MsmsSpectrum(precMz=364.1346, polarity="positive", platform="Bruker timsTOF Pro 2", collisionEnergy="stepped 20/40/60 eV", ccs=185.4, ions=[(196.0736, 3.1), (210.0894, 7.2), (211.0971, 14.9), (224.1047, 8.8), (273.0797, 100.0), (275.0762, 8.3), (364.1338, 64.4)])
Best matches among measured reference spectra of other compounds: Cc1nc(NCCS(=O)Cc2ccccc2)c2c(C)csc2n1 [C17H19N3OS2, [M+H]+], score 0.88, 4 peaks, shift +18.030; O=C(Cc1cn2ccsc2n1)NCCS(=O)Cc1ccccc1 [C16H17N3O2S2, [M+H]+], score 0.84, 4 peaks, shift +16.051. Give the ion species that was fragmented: [M+Na]+. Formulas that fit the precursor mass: C20H23NO2S (+1.3 ppm), C11H20N9O2P (-7.0 ppm), C13H23F3N3O2P (-7.7 ppm); 50 CHNOPSFCl formulas within 10 ppm. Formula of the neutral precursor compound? C20H23NO2S. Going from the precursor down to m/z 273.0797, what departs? C7H7. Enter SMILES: O=C(NCCS(=O)Cc1ccccc1)C1(c2ccccc2)CCC1.
